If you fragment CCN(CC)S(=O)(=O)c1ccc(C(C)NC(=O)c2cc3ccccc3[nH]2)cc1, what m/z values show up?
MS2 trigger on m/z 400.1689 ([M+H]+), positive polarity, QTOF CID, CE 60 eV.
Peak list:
77.040	17
89.040	14
103.055	21
105.071	9
116.051	19
118.066	19
120.082	18
132.081	18
143.037	10
144.045	100
176.144	31
191.086	21
203.074	30
204.082	29
217.089	17
218.097	21
CCS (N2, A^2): 201.7
